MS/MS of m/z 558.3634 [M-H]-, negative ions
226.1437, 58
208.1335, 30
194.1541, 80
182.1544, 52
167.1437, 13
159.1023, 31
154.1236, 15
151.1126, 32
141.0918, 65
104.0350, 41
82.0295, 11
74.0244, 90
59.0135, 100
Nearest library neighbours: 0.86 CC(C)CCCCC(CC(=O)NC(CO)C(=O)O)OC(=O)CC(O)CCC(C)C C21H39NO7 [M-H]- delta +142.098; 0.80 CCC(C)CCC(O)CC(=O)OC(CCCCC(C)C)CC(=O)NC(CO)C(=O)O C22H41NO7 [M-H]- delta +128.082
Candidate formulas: C29H52F2N3O3P (-1.4 ppm), C25H49N7O7 (+2.4 ppm), C29H53NO9 (-2.4 ppm), C25H49F4N5O4 (-2.5 ppm), C27H56Cl2FN3O3 (+4.3 ppm); 60 CHNOPSFCl formulas within 5 ppm
Based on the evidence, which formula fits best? C29H53NO9
DBE: 4
Report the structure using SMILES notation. O=C(CC(O)CCC(C)C)OC(CCC(C)C)CC(=O)OC(CCCCC(C)C)CC(=O)NC(CO)C(=O)O
Which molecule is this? 3-hydroxy-2-[3-[3-(3-hydroxy-6-methylheptanoyl)oxy-6-methylheptanoyl]oxy-8-methylnonanoyl]amino]propanoic acid
Instrument: Orbitrap ID-X
CE: NCE 60%
